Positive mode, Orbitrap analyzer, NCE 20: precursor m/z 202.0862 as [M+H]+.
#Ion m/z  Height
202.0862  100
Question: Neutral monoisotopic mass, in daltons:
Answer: 201.0790
Question: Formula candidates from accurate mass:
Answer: C12H11NO2 (-0.3 ppm), C4H13ClFN5O (-1.7 ppm), C7H12ClN5 (+4.0 ppm); 5 CHNOPSFCl formulas within 5 ppm
Question: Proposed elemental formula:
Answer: C12H11NO2
